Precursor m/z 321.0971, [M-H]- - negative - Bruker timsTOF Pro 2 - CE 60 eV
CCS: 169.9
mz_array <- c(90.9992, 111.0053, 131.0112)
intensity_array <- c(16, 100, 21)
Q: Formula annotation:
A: C15H13F3N4O
Q: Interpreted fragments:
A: 131.0112 C6H2F3-; 111.0053 C6HF2-; 90.9992 C6F-
Q: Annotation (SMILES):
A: O=C(Nc1cncnc1N1CCCC1)c1ccc(F)c(F)c1F
